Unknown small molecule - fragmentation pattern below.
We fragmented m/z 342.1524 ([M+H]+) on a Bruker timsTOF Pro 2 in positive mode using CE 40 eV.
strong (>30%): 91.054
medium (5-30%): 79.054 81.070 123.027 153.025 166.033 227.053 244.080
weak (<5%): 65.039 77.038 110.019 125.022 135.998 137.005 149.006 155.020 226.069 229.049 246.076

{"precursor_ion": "C20H24NO2S+", "fragments": "244.080 C14H14NOS+; 227.053 C14H11OS+; 166.033 C8H8NOS+; 153.025 C7H7NOS+; 123.027 C7H7S+; 91.054 C7H7+; 81.070 C6H9+; 79.054 C6H7+", "formula": "C20H23NO2S", "rdbe": "10", "groups": "amide; alcohol; thioether; benzene ring", "smiles": "O=C(NC1CCC(O)CC1)c1ccc(SCc2ccccc2)cc1"}
